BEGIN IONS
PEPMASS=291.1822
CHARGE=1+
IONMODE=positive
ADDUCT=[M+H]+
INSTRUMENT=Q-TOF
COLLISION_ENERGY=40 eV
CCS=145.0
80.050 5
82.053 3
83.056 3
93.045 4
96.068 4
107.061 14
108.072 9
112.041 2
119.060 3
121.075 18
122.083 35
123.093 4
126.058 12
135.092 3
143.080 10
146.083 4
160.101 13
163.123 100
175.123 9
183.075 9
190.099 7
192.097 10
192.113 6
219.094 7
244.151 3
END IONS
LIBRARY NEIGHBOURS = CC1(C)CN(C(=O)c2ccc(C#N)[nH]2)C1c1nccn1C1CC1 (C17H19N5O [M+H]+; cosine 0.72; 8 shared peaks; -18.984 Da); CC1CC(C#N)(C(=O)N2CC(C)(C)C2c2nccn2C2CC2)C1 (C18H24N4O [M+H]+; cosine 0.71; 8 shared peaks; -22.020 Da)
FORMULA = C15H22N4O2
PRECURSOR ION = C15H23N4O2+
FRAGMENTS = 163.123 C10H15N2+, 122.083 C7H10N2+, 121.075 C7H9N2+
GROUPS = amide; alcohol; secondary amine; imidazole
SMILES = CC1(C)CN(C(=O)C2(O)CNC2)C1c1nccn1C1CC1
